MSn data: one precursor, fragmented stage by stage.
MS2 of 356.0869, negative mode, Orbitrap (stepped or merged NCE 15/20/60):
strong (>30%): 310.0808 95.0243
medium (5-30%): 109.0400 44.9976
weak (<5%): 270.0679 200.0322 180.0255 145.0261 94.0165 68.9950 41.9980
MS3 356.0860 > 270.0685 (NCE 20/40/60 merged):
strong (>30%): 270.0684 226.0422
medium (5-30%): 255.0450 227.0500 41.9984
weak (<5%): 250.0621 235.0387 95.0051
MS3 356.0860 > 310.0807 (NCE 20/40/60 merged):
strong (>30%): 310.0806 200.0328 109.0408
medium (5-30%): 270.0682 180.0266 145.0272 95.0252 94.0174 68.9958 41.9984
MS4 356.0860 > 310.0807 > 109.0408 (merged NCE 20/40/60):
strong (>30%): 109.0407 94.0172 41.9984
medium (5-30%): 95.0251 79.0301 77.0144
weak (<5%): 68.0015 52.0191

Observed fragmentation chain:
C15H13F3N3O4- -(CH4F2O2)-> C14H9FN3O2-
C15H13F3N3O4- -(CH2O2)-> C14H11F3N3O2- -(C9H6F3NO)-> C5H5N2O-
Adduct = [M+HCOO]-
Formula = C14H12F3N3O2
Smiles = COc1ncc(C(=O)NCc2ccccc2C(F)(F)F)cn1
Name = 2-METHOXY-N-{[2-(TRIFLUOROMETHYL)PHENYL]METHYL}PYRIMIDINE-5-CARBOXAMIDE
